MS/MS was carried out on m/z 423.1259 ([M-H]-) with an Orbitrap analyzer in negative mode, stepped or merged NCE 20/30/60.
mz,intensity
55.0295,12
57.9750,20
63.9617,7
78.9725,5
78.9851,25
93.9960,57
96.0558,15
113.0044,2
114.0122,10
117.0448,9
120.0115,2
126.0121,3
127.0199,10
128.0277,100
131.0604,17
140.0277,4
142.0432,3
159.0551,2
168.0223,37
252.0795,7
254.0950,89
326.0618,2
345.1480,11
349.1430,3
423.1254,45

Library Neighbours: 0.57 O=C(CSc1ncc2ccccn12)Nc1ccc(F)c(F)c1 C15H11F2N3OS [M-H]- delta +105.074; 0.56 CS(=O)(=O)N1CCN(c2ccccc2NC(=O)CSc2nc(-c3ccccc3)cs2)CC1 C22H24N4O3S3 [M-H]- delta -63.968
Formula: C17H24N6O3S2
Smiles: Cc1nnc(SCC(=O)Nc2ccccc2N2CCN(S(C)(=O)=O)CC2)n1C
Name: 2-[(4,5-dimethyl-4H-1,2,4-triazol-3-yl)sulfanyl]-N-{2-[4-(methylsulfonyl)-1-piperazinyl]phenyl}acetamide
